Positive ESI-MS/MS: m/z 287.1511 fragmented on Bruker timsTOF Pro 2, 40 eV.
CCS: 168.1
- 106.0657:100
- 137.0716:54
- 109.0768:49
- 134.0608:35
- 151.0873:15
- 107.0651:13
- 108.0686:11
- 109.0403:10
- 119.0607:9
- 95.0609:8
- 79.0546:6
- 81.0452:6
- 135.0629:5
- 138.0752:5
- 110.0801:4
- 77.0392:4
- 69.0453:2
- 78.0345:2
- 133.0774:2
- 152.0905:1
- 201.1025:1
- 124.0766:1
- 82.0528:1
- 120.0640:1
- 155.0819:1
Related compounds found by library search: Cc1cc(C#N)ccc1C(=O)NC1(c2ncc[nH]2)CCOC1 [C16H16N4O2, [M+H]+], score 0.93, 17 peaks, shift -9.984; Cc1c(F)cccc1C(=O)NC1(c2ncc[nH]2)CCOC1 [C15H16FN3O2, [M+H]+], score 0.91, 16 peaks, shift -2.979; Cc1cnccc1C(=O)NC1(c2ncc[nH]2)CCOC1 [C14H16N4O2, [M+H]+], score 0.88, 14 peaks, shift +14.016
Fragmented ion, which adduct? [M+H]+
Q: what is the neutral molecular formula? C15H18N4O2
MS2 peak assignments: 137.0716 C7H9N2O+; 109.0768 C6H9N2+; 106.0657 C7H8N+
Does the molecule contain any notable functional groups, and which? amide; pyridine; imidazole
Identify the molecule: N-[3-(1H-imidazol-2-yl)oxolan-3-yl]-5,6-dimethylpyridine-2-carboxamide
Report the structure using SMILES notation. Cc1ccc(C(=O)NC2(c3ncc[nH]3)CCOC2)nc1C
